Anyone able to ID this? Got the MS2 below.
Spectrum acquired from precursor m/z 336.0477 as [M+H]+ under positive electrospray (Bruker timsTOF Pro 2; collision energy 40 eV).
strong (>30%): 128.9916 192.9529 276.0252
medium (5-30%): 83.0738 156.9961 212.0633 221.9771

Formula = C13H15ClFNO4S
Smiles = O=C(O)CC1CCCCN1S(=O)(=O)c1cc(F)cc(Cl)c1
